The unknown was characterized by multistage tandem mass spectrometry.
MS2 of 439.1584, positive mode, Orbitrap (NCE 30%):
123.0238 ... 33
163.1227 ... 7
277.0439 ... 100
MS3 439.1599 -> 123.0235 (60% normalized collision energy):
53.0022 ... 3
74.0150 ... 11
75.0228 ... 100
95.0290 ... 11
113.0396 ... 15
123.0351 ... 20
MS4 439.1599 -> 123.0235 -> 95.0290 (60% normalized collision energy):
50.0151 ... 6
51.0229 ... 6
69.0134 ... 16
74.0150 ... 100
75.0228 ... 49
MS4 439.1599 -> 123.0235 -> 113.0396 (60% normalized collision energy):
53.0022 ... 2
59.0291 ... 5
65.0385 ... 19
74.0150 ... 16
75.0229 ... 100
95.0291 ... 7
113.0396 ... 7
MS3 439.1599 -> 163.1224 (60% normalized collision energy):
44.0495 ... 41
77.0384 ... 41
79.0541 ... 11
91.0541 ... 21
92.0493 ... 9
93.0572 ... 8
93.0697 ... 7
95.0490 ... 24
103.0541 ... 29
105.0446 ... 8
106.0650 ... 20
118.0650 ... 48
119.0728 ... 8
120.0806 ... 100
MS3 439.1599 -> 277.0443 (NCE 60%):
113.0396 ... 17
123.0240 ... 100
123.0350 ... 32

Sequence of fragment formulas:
C23H24FN4O2S+ -(C16H20N4OS)-> C7H4FO+ -(CO)-> C6H4F+
C23H24FN4O2S+ -(C13H9FN2O2S)-> C10H15N2+
C23H24FN4O2S+ -(C10H14N2)-> C13H10FN2O2S+
- Which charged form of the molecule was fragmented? [M+H]+
- Molecular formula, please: C23H23FN4O2S
- SMILES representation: O=C(Nc1nc(CCC(=O)N2CCN(c3ccccc3)CC2)cs1)c1ccc(F)cc1
